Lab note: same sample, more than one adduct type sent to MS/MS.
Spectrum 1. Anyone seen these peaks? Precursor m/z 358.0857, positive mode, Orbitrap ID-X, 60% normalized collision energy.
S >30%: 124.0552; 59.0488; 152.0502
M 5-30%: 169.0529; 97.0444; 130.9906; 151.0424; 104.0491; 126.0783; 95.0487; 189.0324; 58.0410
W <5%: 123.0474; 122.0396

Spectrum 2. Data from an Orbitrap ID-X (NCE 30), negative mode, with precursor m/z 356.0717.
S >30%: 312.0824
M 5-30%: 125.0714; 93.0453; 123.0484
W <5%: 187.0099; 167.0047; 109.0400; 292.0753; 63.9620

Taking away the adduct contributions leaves 357.0784 from 358.0857 as [M+H]+, 357.0790 from 356.0717 as [M-H]-.
Q: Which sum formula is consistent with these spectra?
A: C14H16FN3O5S
Q: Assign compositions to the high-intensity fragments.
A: from the [M-H]- precursor, 312.0824 C13H15FN3O3S-; 125.0714 C6H9N2O-; 93.0453 C5H5N2-
Q: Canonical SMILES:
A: COCCn1cc(S(=O)(=O)Nc2c(F)ccc(C)c2C(=O)O)cn1
